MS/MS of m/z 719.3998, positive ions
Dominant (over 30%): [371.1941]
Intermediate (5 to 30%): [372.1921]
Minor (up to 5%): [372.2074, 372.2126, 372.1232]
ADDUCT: [2M+Na]+
NEUTRAL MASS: 348.2049
FORMULA: C19H28N2O4
FRAGMENTS: 371.1941 C19H28N2NaO4+
INSTRUMENT: Bruker timsTOF Pro 2
COLLISION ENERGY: 40 eV
CCS: 274.5
